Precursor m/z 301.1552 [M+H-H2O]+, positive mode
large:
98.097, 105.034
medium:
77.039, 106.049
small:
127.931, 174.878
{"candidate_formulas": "C17H22N2O4 (+1.7 ppm), C12H22F4N2O3 (+5.8 ppm), C10H19FN8O3 (+6.5 ppm); 33 CHNOPSFCl formulas within 10 ppm", "formula": "C17H22N2O4", "diagnostic_ions": "105.034 = benzoyl, 77.039 = phenyl", "smiles": "O=C(CCNC(=O)c1ccccc1)NC1(C(=O)O)CCCCC1", "name": "1-[3-(phenylformamido)propanamido]cyclohexane-1-carboxylic acid", "instrument": "Bruker timsTOF Pro 2", "collision_energy": "60 eV", "ccs": "170.9"}
